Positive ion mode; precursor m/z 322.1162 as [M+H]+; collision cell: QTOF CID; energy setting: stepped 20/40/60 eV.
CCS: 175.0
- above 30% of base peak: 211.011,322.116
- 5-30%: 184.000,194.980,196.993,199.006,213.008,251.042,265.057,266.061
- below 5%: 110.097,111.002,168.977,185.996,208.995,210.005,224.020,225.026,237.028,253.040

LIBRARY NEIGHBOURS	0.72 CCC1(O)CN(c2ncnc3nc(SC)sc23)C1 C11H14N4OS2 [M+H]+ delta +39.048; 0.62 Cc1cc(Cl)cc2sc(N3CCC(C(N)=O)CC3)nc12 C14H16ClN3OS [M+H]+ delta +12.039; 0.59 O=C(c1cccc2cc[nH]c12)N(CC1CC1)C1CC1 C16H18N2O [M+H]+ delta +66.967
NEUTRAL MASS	321.1082
CANDIDATE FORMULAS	C14H19N5S2 (+2.3 ppm), C14H19F3NO2P (-5.1 ppm), C11H20F4NO3P (-8.6 ppm), C12H20ClF4NO2 (-9.2 ppm); 52 CHNOPSFCl formulas within 10 ppm
FORMULA	C14H19N5S2
SMILES	CSc1nc2ncnc(N3CCC(NC4CC4)CC3)c2s1
NAME	N-cyclopropyl-1-[2-(methylsulfanyl)-[1,3]thiazolo[4,5-d]pyrimidin-7-yl]piperidin-4-amine
